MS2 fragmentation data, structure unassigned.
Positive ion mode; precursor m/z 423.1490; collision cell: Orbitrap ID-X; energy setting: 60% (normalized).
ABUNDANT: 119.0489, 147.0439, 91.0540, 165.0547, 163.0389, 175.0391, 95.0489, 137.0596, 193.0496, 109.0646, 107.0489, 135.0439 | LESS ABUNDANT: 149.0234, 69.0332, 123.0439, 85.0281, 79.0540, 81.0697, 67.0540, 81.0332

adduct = [M+H]+
fragments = 175.0391 C10H7O3+, 165.0547 C9H9O3+, 163.0389 C9H7O3+, 147.0439 C9H7O2+, 119.0489 C8H7O+
formula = C17H26O12
rdbe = 5
class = Terpene glycosides
groups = ester; alcohol; methoxy; glycoside
smiles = COC(=O)C1=COC(OC2OC(CO)C(O)C(O)C2O)C2C(CO)C(O)C(O)C12
